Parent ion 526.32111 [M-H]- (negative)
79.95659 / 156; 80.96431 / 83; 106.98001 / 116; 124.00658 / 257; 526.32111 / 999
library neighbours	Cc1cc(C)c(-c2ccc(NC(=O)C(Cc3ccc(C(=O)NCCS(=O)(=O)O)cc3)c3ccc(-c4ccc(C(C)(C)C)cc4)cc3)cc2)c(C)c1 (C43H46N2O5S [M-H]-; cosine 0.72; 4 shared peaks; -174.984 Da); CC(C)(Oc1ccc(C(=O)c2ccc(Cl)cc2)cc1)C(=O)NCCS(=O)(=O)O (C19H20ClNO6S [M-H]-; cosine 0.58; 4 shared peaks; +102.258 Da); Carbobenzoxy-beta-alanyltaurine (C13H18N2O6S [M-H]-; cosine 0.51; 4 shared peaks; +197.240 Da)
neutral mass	527.3281
formula	C28H49NO6S
fragments	124.00658 C2H6NO3S-; 106.98001 C2H3O3S-; 79.95659 O3S-
groups	amide; alcohol; sulfonic acid; steroid-type tetracycle
smiles	CCC1C(O)C2C3CCC(C(C)CCC(=O)NCCS(=O)(=O)O)C3(C)CCC2C2(C)CCC(O)CC12
name	Tauro-Obeticholic acid
instrument	Orbitrap ID-X
collision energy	NCE 60
